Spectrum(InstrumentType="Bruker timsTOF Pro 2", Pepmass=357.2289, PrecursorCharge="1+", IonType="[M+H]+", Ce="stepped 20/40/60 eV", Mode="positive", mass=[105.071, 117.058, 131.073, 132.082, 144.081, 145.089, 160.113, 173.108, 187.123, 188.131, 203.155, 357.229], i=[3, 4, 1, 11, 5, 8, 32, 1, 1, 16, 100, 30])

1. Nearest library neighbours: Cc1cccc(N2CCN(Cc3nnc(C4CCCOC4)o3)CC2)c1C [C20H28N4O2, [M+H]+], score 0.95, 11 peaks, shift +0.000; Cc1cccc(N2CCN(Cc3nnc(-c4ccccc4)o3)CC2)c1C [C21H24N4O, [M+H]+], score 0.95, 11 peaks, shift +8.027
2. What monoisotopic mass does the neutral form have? 356.2212
3. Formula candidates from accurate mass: C20H28N4O2 (+1.1 ppm), C17H32ClF3N2 (+2.8 ppm), C13H33N4O5P (+7.8 ppm), C16H24N10 (+8.7 ppm); 34 CHNOPSFCl formulas within 10 ppm
4. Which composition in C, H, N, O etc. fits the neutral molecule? C20H28N4O2
5. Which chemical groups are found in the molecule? tertiary amine; aniline nitrogen; benzene ring; piperazine
6. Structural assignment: Cc1cccc(C)c1N1CCN(Cc2nnc(C3CCCOC3)o2)CC1
